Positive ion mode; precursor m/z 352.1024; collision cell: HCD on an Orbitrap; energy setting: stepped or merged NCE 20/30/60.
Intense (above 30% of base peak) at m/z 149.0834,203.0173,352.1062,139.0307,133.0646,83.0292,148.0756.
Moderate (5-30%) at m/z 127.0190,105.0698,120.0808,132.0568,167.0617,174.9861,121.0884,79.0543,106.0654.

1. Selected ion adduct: [M+H-H2O]+
2. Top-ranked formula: C17H20FNO5S
3. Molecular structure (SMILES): C(C)Oc1ccc(S(=O)(=O)NCC(O)(c2ccco2)C2CC2)cc1F
